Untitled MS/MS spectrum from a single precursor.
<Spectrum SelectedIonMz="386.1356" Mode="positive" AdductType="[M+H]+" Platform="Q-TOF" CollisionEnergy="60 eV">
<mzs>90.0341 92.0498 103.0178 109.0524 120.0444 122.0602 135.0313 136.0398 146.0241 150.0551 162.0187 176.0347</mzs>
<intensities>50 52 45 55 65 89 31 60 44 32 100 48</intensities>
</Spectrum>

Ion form [M+H]+; neutral M computed as 386.1356 - 1.0073 = 385.1283.
Searched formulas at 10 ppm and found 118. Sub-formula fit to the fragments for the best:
C16H20FN3O7 -0.5 ppm, 100%
C12H19N9O4S +0.7 ppm, 100%
C17H24NO7P -1.9 ppm, 100%
C19H19N3O6 +2.4 ppm, 100%
Result: C19H19N3O6 (+2.4 ppm, RDBE 12). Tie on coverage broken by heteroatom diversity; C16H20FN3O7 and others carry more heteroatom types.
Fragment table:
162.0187 C8H4NO3+, loss of C11H16N2O3
136.0398 C7H6NO2+, loss of C12H14N2O4
122.0602 C7H8NO+, loss of C12H12N2O5
120.0444 C7H6NO+, loss of C12H14N2O5
109.0524 C6H7NO+, loss of C13H13N2O5
Here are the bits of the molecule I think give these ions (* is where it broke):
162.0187 *OC(=O)c1ccc(NC(*)=O)cc1
136.0398 *Nc1ccc(C(=O)O*)cc1
122.0602 *Nc1cc(*)ccc1OC
Structure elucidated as c1cc(OC)c(NC(=O)C(=O)Nc2ccc(C(=O)OC)cc2)cc1C(=O)NC; its formula is C19H19N3O6.
